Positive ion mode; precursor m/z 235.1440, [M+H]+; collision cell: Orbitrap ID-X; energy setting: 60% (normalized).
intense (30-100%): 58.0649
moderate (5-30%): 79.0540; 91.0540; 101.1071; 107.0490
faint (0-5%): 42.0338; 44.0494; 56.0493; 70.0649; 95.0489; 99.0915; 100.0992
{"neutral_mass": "234.1368", "precursor_ion": "C13H19N2O2+", "fragments": "107.0490 C7H7O+; 101.1071 C5H13N2+; 91.0540 C7H7+; 79.0540 C6H7+; 70.0649 C4H8N+; 58.0649 C3H8N+", "diagnostic_ions": "91.0540 = benzyl/tropylium", "formula": "C13H18N2O2", "rdbe": "6", "groups": "carboxylic acid, tertiary amine, benzene ring, piperazine", "smiles": "CN1CCN(C(C(=O)O)c2ccccc2)CC1", "name": "2-(4-methylpiperazin-1-yl)-2-phenylacetic acid"}
